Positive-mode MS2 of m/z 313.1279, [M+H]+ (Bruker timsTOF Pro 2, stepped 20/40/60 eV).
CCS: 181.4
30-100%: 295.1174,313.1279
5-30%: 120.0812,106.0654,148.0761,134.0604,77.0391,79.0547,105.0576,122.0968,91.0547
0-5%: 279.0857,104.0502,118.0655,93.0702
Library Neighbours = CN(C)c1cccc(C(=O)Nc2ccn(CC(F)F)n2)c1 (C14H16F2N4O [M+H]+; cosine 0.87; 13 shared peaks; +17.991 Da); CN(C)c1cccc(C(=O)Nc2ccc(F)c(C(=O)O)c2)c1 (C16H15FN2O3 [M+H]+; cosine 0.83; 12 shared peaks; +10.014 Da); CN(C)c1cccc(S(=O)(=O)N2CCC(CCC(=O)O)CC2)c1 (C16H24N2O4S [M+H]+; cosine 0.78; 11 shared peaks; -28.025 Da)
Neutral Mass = 312.1198
Candidate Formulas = C16H19ClF2N2 (+0.5 ppm), C14H15F3N4O (+2.7 ppm), C13H26Cl2N2S (+4.0 ppm), C12H21FO8 (-4.6 ppm), C9H16N10OS (-7.4 ppm); 42 CHNOPSFCl formulas within 10 ppm
Formula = C14H15F3N4O
Fragments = 295.1174 C14H14F3N4+; 148.0761 C9H10NO+; 134.0604 C8H8NO+; 120.0812 C8H10N+; 106.0654 C7H8N+
Diagnostic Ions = 77.0391 = phenyl
Smiles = CN(C)c1cccc(C(=O)Nc2cc(C(F)(F)F)n(C)n2)c1
